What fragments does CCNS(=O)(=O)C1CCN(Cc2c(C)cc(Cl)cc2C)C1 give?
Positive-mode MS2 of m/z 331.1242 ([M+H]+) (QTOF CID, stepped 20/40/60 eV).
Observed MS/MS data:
91.0547   5 C7H7+, 115.0545   9 C9H7+, 117.0702   6 C9H9+, 118.0776   3 C9H10+, 125.0155   3 C7H6Cl+, 153.0469   100 C9H10Cl+, 331.1248   4 C15H24ClN2O2S+
CCS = 177.2
